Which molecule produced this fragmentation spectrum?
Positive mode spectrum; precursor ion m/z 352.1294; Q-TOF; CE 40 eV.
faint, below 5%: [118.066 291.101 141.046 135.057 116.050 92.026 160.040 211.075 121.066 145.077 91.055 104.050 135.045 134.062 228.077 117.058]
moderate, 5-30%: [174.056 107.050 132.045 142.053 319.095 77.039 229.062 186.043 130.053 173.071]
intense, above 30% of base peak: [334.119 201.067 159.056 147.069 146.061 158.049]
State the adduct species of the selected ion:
[M+H]+
Can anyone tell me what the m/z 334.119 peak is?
C19H16N3O3+
Key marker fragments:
77.039 = phenyl
Suggest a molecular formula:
C19H17N3O4
What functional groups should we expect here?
amide, methoxy, benzene ring
Inferred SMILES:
O=c1ccn(-c2ccc(OC)cc2)nc1C(=O)Nc1ccc(OC)cc1
